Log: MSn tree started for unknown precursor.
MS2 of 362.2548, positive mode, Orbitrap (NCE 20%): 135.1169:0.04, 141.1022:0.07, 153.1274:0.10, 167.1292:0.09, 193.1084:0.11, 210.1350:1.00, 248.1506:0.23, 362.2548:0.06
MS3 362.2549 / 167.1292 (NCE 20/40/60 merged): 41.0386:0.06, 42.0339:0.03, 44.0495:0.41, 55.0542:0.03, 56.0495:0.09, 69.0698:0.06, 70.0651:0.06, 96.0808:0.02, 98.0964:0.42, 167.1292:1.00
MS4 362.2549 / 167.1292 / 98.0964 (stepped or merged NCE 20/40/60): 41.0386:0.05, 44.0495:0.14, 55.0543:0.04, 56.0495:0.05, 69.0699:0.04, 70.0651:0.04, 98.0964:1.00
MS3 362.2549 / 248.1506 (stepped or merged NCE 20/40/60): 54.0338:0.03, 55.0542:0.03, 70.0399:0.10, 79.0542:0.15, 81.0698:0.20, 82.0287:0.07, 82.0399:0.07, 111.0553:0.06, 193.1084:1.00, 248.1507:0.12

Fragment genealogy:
C19H32N5O2+, minus C11H17NO2 gives C8H15N4+, minus C2H3N3 gives C6H12N+
C19H32N5O2+, minus C7H14O gives C12H18N5O+
- What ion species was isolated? [M+H]+
- What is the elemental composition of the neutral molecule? C19H31N5O2
- Structure, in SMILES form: O=C(NC1CCOC2(CCCCC2)C1)N1CCCC(Cn2ccnn2)C1
- Record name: N-{1-oxaspiro[5.5]undecan-4-yl}-3-[(1H-1,2,3-triazol-1-yl)methyl]piperidine-1-carboxamide
